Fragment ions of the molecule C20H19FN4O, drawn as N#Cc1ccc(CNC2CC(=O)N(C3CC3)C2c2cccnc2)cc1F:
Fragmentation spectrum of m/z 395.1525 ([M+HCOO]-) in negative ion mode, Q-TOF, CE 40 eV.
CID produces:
199.0877:999[C12H11N2O-] 184.0630:63[C11H8N2O-] 171.0567:63[C10H7N2O-] 158.0482:303[C9H6N2O-] 143.0606:44[C9H7N2-] 141.0441:80 120.0248:59[C7H3FN-]
CCS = 194.1
